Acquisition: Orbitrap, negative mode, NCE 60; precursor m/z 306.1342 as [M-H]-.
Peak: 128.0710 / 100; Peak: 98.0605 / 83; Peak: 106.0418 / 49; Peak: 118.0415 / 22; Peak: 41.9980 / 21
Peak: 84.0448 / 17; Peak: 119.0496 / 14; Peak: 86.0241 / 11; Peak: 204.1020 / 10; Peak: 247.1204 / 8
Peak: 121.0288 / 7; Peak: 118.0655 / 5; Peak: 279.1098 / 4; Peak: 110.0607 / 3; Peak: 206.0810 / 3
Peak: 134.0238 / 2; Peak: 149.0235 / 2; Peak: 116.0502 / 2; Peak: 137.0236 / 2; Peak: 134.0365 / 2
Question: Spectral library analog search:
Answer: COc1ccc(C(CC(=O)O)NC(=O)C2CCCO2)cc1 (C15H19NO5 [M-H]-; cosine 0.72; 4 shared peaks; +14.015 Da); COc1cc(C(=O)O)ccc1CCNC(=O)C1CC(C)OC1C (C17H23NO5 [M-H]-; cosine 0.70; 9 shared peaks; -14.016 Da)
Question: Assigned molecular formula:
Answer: C16H21NO5
Question: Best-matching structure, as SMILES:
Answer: COc1cc(C(=O)O)ccc1CCNC(=O)C1(C)CCCO1
